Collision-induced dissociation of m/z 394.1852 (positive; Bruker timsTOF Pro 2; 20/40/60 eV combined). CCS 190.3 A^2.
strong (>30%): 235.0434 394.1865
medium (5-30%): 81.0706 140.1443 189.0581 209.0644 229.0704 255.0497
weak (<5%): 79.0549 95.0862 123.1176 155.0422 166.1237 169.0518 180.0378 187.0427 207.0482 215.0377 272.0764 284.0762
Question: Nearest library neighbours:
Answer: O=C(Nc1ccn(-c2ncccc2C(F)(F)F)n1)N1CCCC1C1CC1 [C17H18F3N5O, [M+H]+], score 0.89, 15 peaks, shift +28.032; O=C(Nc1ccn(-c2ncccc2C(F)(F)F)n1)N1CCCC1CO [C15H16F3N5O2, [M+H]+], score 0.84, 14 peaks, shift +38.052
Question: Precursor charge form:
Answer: [M+H]+
Question: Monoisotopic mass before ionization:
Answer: 393.1776
Question: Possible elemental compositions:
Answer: C11H24ClF4N9 (0.0 ppm), C19H22F3N5O (+0.7 ppm), C16H31N3O4S2 (+5.9 ppm); 80 CHNOPSFCl formulas within 10 ppm
Question: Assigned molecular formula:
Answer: C19H22F3N5O
Question: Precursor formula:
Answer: C19H23F3N5O+
Question: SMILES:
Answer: O=C(Nc1ccn(-c2ncccc2C(F)(F)F)n1)N1CCCC1C1CCCC1
